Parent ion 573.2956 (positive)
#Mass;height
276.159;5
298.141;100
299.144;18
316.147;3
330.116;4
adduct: [2M+Na]+
formula: C16H21NO3
fragments: 298.141 C16H21NNaO3+
rdbe: 7
instrument: Bruker timsTOF Pro 2
collision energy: stepped 20/40/60 eV
ccs: 251.9
